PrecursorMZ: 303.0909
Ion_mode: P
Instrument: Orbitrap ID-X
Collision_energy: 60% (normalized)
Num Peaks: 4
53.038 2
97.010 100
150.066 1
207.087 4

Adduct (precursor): [M+H]+. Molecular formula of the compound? C14H14N4O2S. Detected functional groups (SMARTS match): pyridine, thiophene, pyrimidine. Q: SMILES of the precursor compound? Cn1c(=O)c2c(NCc3cccs3)ccnc2n(C)c1=O.
